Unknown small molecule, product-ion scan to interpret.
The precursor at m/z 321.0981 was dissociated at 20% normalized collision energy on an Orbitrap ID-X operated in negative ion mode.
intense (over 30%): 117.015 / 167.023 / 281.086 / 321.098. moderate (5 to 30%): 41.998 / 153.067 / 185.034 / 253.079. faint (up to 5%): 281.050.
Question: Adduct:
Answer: [M-H]-
Question: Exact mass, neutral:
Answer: 322.1053
Question: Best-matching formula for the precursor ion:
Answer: C12H13F4N4O2-
Question: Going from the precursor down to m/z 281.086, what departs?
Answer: F2H2
Question: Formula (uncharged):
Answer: C12H14F4N4O2
Question: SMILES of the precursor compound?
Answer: Cc1cc(C)n(CC(=O)N2N=C(C(F)F)CC2(O)C(F)F)n1
